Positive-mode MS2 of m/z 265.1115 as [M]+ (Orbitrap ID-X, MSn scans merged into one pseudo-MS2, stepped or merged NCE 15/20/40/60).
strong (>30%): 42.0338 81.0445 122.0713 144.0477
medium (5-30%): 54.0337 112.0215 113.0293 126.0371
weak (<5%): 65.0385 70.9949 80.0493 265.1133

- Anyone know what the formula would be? C12H17N4OS+
- Which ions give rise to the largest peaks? 144.0477 C6H10NOS+; 126.0371 C6H8NS+; 122.0713 C6H8N3+; 113.0293 C5H7NS+; 112.0215 C5H6NS+
- Compound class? Organoheterocyclic compounds > Diazines > Pyrimidines and pyrimidine derivatives
- Natural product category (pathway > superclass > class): Alkaloids > Nicotinic acid alkaloids
- Can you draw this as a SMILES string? Cc1ncc(C[n+]2csc(CCO)c2C)c(N)n1
- What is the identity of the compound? thiamine
